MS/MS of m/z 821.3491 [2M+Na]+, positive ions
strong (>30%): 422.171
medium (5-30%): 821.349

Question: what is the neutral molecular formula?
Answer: C21H25N3O5
Question: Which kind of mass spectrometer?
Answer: Bruker timsTOF Pro 2
Question: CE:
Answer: 20 eV
Question: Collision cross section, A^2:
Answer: 269.5
